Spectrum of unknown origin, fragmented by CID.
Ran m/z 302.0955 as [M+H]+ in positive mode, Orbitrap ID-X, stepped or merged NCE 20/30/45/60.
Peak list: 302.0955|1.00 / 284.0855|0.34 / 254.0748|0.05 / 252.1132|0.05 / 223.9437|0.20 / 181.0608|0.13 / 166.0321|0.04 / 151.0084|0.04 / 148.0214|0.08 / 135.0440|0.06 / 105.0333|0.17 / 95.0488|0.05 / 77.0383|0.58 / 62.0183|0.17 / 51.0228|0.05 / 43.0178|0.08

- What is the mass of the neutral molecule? 301.0885
- The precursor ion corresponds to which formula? C15H16N3O2S+
- Annotated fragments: 284.0855 C15H14N3OS+, 254.0748 C14H12N3S+, 166.0321 C8H8NOS+, 151.0084 C7H5NOS+, 148.0214 C8H6NS+, 105.0333 C7H5O+, 77.0383 C6H5+, 43.0178 C2H3O+
- Composition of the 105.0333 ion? C7H5O+
- Which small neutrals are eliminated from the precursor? H2O (water) to 284.0855
- Motif-indicating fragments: 77.0383 = phenyl
- Assigned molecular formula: C15H15N3O2S
- What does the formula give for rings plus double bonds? 10
- Structural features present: amide; thioether; benzene ring
- Structure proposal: CSc1ccccc1NC(=O)c1cc2c(nn1)CCOC2
